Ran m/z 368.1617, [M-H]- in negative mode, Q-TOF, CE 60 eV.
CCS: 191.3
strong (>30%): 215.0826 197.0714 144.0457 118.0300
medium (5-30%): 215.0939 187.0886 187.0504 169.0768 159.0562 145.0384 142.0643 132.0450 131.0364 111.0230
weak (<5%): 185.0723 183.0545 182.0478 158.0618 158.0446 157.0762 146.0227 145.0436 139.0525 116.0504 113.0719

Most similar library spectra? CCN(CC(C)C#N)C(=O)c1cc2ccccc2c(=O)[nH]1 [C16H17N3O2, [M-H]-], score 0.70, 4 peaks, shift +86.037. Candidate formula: C20H23N3O4. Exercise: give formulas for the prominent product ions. 215.0826 C12H11N2O2-, 197.0714 C12H9N2O-, 187.0504 C10H7N2O2-, 144.0457 C9H6NO-, 118.0300 C7H4NO-. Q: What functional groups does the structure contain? amide, benzene ring, pyridine, pyrrolidine. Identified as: 1-(2-ethoxybenzoyl)-N-[(6-hydroxypyridin-3-yl)methyl]pyrrolidine-2-carboxamide. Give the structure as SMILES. CCOc1ccccc1C(=O)N1CCCC1C(=O)NCc1ccc(O)nc1.
